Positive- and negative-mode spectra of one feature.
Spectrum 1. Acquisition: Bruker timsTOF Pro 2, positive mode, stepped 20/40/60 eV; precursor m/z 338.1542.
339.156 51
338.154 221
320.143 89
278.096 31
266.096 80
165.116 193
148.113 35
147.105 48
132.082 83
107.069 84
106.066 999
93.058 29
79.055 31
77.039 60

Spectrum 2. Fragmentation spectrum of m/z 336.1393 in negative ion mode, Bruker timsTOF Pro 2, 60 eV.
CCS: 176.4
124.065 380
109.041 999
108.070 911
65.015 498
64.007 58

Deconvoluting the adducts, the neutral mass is 337.1469 from 338.1542 as [M+H]+; 337.1466 from 336.1393 as [M-H]-.
formula	C16H23N3O3S
fragments	from the [M+H]+ precursor, 320.143 C16H22N3O2S+, 266.096 C12H16N3O2S+, 165.116 C10H15NO+, 132.082 C9H10N+, 106.066 C7H8N+
smiles	CCC(O)CN(c1ccccc1)S(=O)(=O)c1c[nH]c(C(C)C)n1
